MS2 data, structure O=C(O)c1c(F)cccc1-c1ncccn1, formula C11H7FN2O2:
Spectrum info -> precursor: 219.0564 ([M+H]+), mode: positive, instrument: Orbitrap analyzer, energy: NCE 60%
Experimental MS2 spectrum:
strong (>30%): 147.0354 201.0461 165.0460 173.0512 146.0402
medium (5-30%): 155.0353 154.0401 148.0307 144.0445 126.0339 153.0448
weak (<5%): 127.0292
